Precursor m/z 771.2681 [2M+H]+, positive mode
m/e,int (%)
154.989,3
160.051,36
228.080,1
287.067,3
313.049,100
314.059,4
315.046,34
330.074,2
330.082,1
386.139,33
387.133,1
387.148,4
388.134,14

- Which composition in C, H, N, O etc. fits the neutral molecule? C19H20ClN5O2
- Which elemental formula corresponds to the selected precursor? C38H41Cl2N10O4+
- SMILES: CC(C)CNC(=O)c1ccc(NC(=O)c2cnc3c(cnn3C)c2)cc1Cl
- Exam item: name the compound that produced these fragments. N-{3-chloro-4-[(2-methylpropyl)carbamoyl]phenyl}-1-methyl-1H-pyrazolo[3,4-b]pyridine-5-carboxamide
- MS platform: Bruker timsTOF Pro 2
- Which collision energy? 60 eV
- CCS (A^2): 278.1
